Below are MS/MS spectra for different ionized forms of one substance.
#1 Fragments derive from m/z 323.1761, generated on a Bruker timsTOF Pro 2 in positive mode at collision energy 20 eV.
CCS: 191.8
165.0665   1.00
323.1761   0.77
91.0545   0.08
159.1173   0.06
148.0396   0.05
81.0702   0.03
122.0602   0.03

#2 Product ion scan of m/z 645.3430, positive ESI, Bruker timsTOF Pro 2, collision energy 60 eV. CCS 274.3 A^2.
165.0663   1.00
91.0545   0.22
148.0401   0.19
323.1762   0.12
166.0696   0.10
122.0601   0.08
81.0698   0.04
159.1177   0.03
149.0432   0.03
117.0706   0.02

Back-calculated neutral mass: 322.1688 from 323.1761 as [M+H]+, 322.1679 from 645.3430 as [2M+H]+.
1. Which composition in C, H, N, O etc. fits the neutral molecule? C20H22N2O2
2. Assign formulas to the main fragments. from the [2M+H]+ precursor, 323.1762 C20H23N2O2+, 165.0663 C8H9N2O2+, 148.0401 C8H6NO2+, 122.0601 C7H8NO+, 91.0545 C7H7+
3. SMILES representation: NC(=O)c1cccc(C(=O)NC2CCC(c3ccccc3)CC2)c1
